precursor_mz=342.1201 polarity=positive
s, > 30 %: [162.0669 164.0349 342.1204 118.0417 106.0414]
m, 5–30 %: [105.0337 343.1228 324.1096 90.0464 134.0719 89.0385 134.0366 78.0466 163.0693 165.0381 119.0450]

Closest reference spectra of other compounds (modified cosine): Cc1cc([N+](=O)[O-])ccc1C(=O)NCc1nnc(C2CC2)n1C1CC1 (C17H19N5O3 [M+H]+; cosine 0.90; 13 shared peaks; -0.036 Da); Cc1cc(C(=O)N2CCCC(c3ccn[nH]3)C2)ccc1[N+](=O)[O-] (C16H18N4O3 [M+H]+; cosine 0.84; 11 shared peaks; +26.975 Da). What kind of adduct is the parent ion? [M+H]+. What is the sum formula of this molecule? C16H15N5O4. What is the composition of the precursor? C16H16N5O4+. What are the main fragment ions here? 324.1096 C16H14N5O3+, 164.0349 C8H6NO3+, 162.0669 C8H8N3O+, 134.0719 C7H8N3+, 118.0417 C6H4N3+, 106.0414 C5H4N3+, 105.0337 C7H5O+, 90.0464 C7H6+. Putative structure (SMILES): Cc1cc([N+](=O)[O-])ccc1C(=O)NCCc1nnc(-c2ccco2)[nH]1. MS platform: Bruker timsTOF Pro 2. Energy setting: stepped 20/40/60 eV. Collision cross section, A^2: 183.4.
